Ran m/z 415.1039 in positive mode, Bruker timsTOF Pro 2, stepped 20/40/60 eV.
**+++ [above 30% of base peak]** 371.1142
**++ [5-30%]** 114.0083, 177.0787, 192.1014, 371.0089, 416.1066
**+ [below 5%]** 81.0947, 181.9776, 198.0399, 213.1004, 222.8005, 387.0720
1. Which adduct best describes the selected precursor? [M+Na]+
2. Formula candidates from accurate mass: C19H21ClN2O5 (+2.0 ppm), C18H26Cl2O5 (-2.7 ppm), C10H26ClN6O4PS (-4.0 ppm); 160 CHNOPSFCl formulas within 10 ppm
3. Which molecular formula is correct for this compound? C19H21ClN2O5
4. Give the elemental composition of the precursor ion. C19H21ClN2NaO5+
5. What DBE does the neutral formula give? 10
6. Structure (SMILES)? COc1cc2c(cc1OC)C(CC(=O)O)N(C(=O)c1cc(Cl)cn1C)CC2
